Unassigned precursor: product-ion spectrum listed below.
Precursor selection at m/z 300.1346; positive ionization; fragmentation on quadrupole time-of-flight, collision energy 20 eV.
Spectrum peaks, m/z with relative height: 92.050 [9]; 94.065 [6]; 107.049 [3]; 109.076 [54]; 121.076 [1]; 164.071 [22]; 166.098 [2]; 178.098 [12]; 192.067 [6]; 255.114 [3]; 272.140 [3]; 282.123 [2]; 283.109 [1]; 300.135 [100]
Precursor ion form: [M+H]+. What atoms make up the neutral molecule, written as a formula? C16H17N3O3. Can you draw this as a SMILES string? O=C(CNC(=O)COc1ccccc1)NCc1cccnc1.
